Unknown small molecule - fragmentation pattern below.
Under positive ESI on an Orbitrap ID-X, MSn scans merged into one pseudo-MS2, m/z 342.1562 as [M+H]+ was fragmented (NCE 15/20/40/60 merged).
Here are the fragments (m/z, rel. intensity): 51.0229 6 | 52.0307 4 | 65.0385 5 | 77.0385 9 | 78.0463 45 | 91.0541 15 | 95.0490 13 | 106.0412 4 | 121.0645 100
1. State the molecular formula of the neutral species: C17H19N5O3
2. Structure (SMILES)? c1(Cn2nnc(C(=O)NCc3cc(C)on3)c2C)ccc(OC)cc1
